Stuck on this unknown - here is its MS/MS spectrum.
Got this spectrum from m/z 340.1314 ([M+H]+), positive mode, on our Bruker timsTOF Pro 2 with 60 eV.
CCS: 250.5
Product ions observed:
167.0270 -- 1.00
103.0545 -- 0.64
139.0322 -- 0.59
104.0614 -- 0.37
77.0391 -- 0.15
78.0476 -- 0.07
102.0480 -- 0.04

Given [M+H]+, one obtains M = 340.1314 - 1.0073 = 339.1241 Da.
Mass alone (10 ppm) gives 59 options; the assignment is C17H22ClNO4, error +1.1 ppm, RDBE 7.
Peak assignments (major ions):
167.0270 C9H8ClO+, loss of C8H15NO3
139.0322 C8H8Cl+, loss of C9H15NO4
104.0614 C8H8+, loss of C9H15ClNO4
103.0545 C8H7+, loss of C9H16ClNO4
102.0480 C8H6+, loss of C9H17ClNO4
77.0391 C6H5+, loss of C11H18ClNO4; phenyl
Annotated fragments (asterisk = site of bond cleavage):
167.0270 *C(=O)c1cc(C)c(C)cc1Cl
139.0322 *c1cc(C)c(C)cc1Cl
104.0614 *c1cc(C)c(C)cc1*
103.0545 *c1cc(C)c(C)cc1*
Identified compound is 3-[1-(2-chloro-4,5-dimethylphenyl)-N-(oxan-4-yl)formamido]propanoic acid; C17H22ClNO4; Cc1cc(Cl)c(C(=O)N(CCC(=O)O)C2CCOCC2)cc1C
